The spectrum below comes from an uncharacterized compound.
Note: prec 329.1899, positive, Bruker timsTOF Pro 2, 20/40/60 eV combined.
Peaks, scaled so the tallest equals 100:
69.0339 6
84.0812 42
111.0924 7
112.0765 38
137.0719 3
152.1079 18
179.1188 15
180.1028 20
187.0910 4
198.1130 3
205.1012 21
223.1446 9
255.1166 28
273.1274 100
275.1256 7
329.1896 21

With [M+H]+ as the ion type, we get M = 329.1899 - 1.0073 = 328.1826.
Accurate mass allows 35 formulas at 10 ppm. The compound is C16H28N2O3S (+1.7 ppm, 4 rings plus double bonds).
Fragment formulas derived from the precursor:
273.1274 C12H21N2O3S+, loss of butene (C4H8)
255.1166 C12H19N2O2S+, loss of C4H10O
223.1446 C12H19N2O2+, loss of C4H10OS
180.1028 C10H14NO2+, loss of C6H15NOS
179.1188 C10H15N2O+, loss of C6H14O2S
152.1079 C9H14NO+, loss of C7H15NO2S
112.0765 C6H10NO+, loss of C10H19NO2S
111.0924 C6H11N2+, loss of C10H18O3S
84.0812 C5H10N+, loss of C11H19NO3S; tetrahydropyridinium (piperidine type)
Interpreted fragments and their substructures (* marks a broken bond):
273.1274 *S(=O)CCNC(=O)C1CCCN(C(=O)C2CC2)C1
223.1446 *CCNC(=O)C1CCCN(C(=O)C2CC2)C1
180.1028 *C(=O)C1CCCN(C(=O)C2CC2)C1
152.1079 *C1CCCN(C(=O)C2CC2)C1
Record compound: 1-cyclopropanecarbonyl-N-[2-(2-methylpropane-2-sulfinyl)ethyl]piperidine-3-carboxamide [C16H28N2O3S] N(CCS(=O)C(C)(C)C)C(=O)C1CCCN(C(=O)C2CC2)C1
